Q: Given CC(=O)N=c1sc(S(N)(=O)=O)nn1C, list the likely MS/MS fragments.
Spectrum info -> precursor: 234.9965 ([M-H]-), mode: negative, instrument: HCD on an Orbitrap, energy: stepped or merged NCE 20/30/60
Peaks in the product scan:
57.975:100 77.965:74 234.996:24
